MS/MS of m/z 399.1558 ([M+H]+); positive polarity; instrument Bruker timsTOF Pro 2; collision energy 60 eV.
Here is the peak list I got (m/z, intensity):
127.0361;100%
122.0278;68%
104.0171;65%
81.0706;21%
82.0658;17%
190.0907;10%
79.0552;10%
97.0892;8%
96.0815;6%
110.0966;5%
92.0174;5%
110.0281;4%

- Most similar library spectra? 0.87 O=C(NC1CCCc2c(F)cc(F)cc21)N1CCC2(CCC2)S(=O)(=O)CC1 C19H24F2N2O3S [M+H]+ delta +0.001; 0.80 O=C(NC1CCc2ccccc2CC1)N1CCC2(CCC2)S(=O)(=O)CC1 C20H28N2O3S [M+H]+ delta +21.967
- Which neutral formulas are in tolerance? C22H26N2OS2 (-0.3 ppm), C19H24F2N2O3S (+2.4 ppm), C13H26N4O8S (+3.5 ppm); 143 CHNOPSFCl formulas within 10 ppm
- From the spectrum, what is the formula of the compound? C19H24F2N2O3S
- Interpreted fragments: 190.0907 C8H16NO2S+, 127.0361 C7H5F2+, 122.0278 C3H8NO2S+, 104.0171 C3H6NOS+, 97.0892 C6H11N+, 96.0815 C6H10N+, 82.0658 C5H8N+, 81.0706 C6H9+
- Resolved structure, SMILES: O=C(NCC1CC1c1c(F)cccc1F)N1CCC2(CCC2)S(=O)(=O)CC1
